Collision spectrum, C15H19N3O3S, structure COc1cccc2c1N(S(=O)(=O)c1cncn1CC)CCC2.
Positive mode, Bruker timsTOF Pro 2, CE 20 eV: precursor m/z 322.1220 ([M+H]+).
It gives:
strong (>30%): 161.0382 162.0918 322.1221
medium (5-30%): 97.0762 258.1600
weak (<5%): 163.0349 227.1420
CCS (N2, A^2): 169.2
